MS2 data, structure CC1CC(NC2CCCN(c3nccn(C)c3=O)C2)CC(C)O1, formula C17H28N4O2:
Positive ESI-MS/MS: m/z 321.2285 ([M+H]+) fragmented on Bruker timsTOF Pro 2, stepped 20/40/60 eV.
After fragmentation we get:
- >30%: 321.230 [C17H29N4O2+], 192.114 [C10H14N3O+]
- 5-30%: 164.083 [C8H10N3O+], 138.067 [C6H8N3O+]
- <5%: 163.086 [C9H11N2O+], 151.087 [C8H11N2O+], 150.067 [C7H8N3O+], 126.067 [C5H8N3O+], 111.056 [C5H7N2O+]
